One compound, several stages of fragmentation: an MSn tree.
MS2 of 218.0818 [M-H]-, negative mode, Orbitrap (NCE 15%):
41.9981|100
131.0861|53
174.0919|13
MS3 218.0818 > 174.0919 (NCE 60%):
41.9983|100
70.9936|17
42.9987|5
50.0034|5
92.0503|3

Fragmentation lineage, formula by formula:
C12H12NO3- -(CO2)-> C11H12NO-
Formula: C12H13NO3
Smiles: O=C1CCC(C(=O)O)(c2ccccc2)CN1
